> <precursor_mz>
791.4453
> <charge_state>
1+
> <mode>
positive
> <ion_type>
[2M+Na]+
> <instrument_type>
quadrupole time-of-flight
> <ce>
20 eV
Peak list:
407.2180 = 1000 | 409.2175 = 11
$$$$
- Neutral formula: C20H28N6O2
